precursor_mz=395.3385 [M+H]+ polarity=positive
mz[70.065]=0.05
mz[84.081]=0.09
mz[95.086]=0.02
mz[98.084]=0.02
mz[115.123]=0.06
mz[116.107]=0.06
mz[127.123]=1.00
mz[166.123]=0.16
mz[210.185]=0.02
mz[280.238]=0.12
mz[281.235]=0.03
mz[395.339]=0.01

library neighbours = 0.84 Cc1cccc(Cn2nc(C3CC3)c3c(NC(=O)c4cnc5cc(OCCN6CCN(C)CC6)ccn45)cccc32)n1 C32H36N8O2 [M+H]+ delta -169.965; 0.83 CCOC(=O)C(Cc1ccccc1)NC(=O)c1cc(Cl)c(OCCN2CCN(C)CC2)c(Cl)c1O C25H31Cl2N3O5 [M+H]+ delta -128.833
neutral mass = 394.3308
candidate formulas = C22H42N4O2 (+1.1 ppm), C20H41F3N4 (+7.3 ppm), C17H40F2N8 (-8.1 ppm); 9 CHNOPSFCl formulas within 10 ppm
formula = C22H42N4O2
fragments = 281.235 C15H29N4O+, 280.238 C16H30N3O+, 166.123 C10H16NO+, 127.123 C7H15N2+, 116.107 C6H14NO+, 115.123 C6H15N2+, 84.081 C5H10N+, 70.065 C4H8N+
smiles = CCN1CCN(CCC(=O)NCC2(N3CCOC(C)(C)C3)CCCCC2)CC1
instrument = Bruker timsTOF Pro 2
collision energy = 40 eV
ccs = 200.5
